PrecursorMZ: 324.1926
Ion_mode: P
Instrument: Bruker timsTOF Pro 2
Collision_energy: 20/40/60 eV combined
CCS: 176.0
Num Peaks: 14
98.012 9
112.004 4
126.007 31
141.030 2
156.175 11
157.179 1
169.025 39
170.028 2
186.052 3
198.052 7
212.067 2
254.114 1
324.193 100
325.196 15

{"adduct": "[M+H]+", "neutral_mass": "323.1845", "formula": "C16H25N3O4", "groups": "amide; methoxy; pyrimidine", "smiles": "COc1c(C(=O)N2CCC(C)(C)CC(C)(C)C2)[nH]c(=O)[nH]c1=O", "name": "5-methoxy-6-(3,3,5,5-tetramethylazepane-1-carbonyl)-1,2,3,4-tetrahydropyrimidine-2,4-dione"}
